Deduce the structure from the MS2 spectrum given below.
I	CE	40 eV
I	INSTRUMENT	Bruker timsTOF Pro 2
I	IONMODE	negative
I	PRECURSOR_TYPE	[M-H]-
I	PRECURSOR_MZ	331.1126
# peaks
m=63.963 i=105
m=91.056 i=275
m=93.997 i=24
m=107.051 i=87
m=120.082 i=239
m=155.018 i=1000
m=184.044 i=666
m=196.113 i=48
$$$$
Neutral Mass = 332.1195
Precursor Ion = C17H19N2O3S-
Fragments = 184.044 C8H10NO2S-; 155.018 C7H7O2S-; 91.056 C7H7-
Formula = C17H20N2O3S
Rdbe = 9
Groups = amide, sulfonamide, benzene ring
Smiles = Cc1ccc(NC(=O)CN(C)S(=O)(=O)c2cccc(C)c2)cc1
